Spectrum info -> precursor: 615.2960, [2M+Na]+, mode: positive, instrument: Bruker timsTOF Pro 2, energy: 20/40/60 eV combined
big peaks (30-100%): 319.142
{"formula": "C18H20N2O2", "fragments": "319.142 C18H20N2NaO2+"}
